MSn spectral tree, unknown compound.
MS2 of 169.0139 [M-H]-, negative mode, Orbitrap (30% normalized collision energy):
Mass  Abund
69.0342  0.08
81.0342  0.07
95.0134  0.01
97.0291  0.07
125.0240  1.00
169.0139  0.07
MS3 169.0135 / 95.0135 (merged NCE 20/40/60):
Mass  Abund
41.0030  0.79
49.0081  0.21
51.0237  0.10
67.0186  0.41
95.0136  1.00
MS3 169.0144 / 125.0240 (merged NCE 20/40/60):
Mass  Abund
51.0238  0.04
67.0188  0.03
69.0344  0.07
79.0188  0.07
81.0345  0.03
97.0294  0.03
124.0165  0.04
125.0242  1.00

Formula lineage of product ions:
C7H5O5-, minus C2H2O3 gives C5H3O2-
C7H5O5-, minus CO2 gives C6H5O3-
FORMULA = C7H6O5
CLASS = Benzenoids > Benzene and substituted derivatives > Benzoic acids and derivatives
NAME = Gallic acid
SMILES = O=C(O)c1cc(O)c(O)c(O)c1
REPORTED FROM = Vitis vinifera, Camellia sinensis, Terminalia chebula and others
